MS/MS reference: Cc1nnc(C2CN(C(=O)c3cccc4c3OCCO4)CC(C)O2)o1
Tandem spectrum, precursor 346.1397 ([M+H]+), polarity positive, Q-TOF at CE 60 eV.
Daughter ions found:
mass: [77.039,79.054,107.013,107.050,121.030,135.045,137.023,163.040]
rel: [21,16,100,17,9,14,10,77]
assignment: ["C6H5+","C6H7+","C6H3O2+","C7H7O+","C7H5O2+","C8H7O2+","C7H5O3+","C9H7O3+"]
